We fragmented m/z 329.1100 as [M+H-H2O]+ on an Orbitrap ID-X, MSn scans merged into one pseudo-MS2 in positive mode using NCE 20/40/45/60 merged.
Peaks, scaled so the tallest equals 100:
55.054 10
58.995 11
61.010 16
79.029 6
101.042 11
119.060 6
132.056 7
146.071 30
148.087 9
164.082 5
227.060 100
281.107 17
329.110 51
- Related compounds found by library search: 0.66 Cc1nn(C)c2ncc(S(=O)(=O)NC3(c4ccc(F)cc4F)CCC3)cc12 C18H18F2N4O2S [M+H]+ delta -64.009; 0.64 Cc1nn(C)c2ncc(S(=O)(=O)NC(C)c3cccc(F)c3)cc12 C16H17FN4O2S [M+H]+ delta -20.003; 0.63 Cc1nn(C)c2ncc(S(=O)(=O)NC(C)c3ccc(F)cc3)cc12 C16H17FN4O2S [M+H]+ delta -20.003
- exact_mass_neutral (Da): 346.1133
- Candidate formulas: C13H22N4O3S2 (-0.1 ppm), C10H18ClF3N6O2 (+0.3 ppm), C12H24ClFN2O4S (+1.0 ppm), C11H24FN2O5PS (+1.5 ppm), C17H21ClF2O3 (-4.2 ppm); 46 CHNOPSFCl formulas within 5 ppm
- Which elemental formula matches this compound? C13H22N4O3S2
- Product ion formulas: 281.107 C12H17N4O2S+; 227.060 C8H11N4O2S+; 148.087 C8H10N3+; 146.071 C8H8N3+; 101.042 C5H9S+; 61.010 C2H5S+; 58.995 C2H3S+; 55.054 C4H7+
- Compound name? N-(cyclopropylmethyl)-6-{[2-hydroxy-2-methyl-3-(methylsulfanyl)propyl]amino}pyridazine-3-sulfonamide
- Please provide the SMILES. CSCC(C)(O)CNc1ccc(S(=O)(=O)NCC2CC2)nn1
